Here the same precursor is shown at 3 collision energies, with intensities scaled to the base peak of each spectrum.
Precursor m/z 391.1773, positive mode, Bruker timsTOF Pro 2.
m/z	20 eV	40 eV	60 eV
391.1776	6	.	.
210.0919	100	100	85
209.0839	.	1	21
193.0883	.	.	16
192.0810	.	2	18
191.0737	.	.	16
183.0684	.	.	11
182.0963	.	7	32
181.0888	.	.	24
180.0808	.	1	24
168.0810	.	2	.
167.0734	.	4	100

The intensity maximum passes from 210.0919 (C14H12NO+) at low energy to 167.0734 (C12H9N+) at high energy.
Q: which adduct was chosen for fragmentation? [M+H]+. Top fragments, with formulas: 210.0919 C14H12NO+, 209.0839 C12H9N4+, 192.0810 C14H10N+, 191.0737 C14H9N+, 182.0963 C13H12N+, 181.0888 C13H11N+, 180.0808 C13H10N+, 167.0734 C12H9N+. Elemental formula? C22H22N4O3. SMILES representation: CCN(C(=O)c1cc2n(n1)CCO2)C(c1cccnc1)c1ccc2c(c1)CCO2.
